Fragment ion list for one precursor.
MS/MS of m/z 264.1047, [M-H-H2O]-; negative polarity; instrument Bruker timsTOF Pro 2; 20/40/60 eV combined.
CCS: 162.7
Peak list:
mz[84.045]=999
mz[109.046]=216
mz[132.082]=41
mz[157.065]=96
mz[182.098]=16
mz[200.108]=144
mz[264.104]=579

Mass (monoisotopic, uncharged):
283.1242
Any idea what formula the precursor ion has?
C14H18NO2S-
What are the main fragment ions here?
84.045 C4H6NO-
Deduce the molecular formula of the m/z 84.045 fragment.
C4H6NO-
From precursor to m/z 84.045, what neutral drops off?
C10H12OS
Molecular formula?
C14H21NO3S
What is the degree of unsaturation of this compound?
5
Groups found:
alcohol; sulfonamide; benzene ring
Annotation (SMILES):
CN(CC1(O)CCCC1)S(=O)(=O)Cc1ccccc1
